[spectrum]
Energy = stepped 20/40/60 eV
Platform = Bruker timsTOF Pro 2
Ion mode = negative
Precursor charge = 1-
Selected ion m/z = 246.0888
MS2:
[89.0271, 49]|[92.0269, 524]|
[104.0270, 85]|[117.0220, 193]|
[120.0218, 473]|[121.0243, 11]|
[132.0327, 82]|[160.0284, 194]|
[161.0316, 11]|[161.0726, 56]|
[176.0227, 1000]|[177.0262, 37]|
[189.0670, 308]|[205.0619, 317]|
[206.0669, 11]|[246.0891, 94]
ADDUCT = [M-H]-
FORMULA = C12H13N3O3
FRAGMENTS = 117.0220 C7H3NO-; 89.0271 C6H3N-
GROUPS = amide; benzene ring
NAME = 4-ethoxy-N-(4-methyl-1,2,5-oxadiazol-3-yl)benzamide
SMILES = CCOc1ccc(C(=O)Nc2nonc2C)cc1
